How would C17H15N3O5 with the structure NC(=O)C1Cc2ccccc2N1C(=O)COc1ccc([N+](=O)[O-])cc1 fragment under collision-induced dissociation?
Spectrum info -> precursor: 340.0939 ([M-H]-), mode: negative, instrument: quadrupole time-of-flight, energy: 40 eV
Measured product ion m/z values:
>30%	122.0257; 138.0193; 152.0350
5-30%	108.0221; 121.0296; 151.0268; 161.0719; 180.0301
CCS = 172.8
